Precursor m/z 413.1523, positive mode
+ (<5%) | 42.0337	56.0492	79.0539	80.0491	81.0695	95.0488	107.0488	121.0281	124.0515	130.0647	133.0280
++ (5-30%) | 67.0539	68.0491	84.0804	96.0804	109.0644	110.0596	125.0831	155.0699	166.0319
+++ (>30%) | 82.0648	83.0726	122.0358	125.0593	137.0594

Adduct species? [M+H]+. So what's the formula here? C22H24N2O4S. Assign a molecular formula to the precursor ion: C22H25N2O4S+. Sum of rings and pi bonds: 12. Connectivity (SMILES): s1c(OC2CCN(C(=O)COc3ccccc3OC)CC2)nc2c(C)cccc12. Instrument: Orbitrap ID-X. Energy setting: NCE 60.
